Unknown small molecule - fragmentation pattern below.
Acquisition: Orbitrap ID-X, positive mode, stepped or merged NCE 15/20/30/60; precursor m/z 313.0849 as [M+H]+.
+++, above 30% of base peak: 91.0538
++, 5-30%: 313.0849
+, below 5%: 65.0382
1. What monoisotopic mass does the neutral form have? 312.0778
2. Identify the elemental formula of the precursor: C16H14ClN4O+
3. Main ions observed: 91.0538 C7H7+
4. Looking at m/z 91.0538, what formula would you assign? C7H7+
5. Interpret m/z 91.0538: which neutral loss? C9H7ClN4O
6. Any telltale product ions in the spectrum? 91.0538 = benzyl/tropylium
7. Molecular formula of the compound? C16H13ClN4O
8. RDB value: 12
9. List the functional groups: amide, benzene ring, aryl chloride
10. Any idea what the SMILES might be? O=C(NCc1ccccc1)c1ncn(-c2ccc(Cl)cc2)n1
